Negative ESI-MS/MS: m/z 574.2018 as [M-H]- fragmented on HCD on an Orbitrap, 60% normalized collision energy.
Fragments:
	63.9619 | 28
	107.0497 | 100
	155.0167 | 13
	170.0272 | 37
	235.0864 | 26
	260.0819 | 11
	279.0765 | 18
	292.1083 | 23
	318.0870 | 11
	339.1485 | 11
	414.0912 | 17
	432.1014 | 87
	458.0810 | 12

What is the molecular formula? C31H33N3O6S. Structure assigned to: zafirlukast. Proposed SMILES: c1(OC)cc(C(=O)NS(=O)(=O)c2ccccc2C)ccc1Cc1cn(C)c2ccc(NC(=O)OC3CCCC3)cc12.
